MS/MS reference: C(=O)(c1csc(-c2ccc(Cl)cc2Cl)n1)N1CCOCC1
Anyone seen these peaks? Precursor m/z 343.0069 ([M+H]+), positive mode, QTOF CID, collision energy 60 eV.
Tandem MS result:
{84.975  5%, 144.961  5% "C6H3Cl2+", 156.962  7%, 170.966  11%, 176.933  6%, 183.972  100%, 188.934  6%, 192.975  26% "C9H4ClNS+", 195.972  16%, 200.932  7%, 227.944  41% "C9H4Cl2NS+", 255.940  12% "C10H4Cl2NOS+"}
